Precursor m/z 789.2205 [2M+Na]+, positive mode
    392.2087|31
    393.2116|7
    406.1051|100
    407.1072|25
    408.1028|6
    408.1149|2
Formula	C16H21N3O6S
Instrument	Bruker timsTOF Pro 2
Collision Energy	20 eV
Ccs	268.6
